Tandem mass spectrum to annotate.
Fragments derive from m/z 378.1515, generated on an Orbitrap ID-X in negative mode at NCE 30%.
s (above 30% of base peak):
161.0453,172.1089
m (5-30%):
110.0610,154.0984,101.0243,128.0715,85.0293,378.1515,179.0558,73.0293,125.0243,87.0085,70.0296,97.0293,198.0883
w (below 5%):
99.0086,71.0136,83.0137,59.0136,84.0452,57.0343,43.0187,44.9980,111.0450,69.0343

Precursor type [M-H]-; M(neutral) = 378.1515 + 1.0073 = 379.1588 Da.
42 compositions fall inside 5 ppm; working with C14H25N3O9 (-0.8 ppm; RDBE 4).
Explaining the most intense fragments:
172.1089 C7H14N3O2-, loss of C7H10O7
161.0453 C6H9O5-, loss of C8H15N3O4
154.0984 C7H12N3O-, loss of C7H12O8
110.0610 C6H8NO-, loss of C8H16N2O8
101.0243 C4H5O3-, loss of C10H19N3O6
Which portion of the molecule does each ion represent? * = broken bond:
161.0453 *C1C(O)C(O)C(O)C(O)C1O
154.0984 *C(N)=NC1CC(N)C(*)OC1C
110.0610 *C1CC(N)C(*)OC1C
Compound: Kasuminl. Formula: C14H25N3O9. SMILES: CC1OC(OC2C(O)C(O)C(O)C(O)C2O)C(N)CC1N=C(N)C(=O)O.
Be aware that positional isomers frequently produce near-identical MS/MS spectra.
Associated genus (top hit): Streptomyces
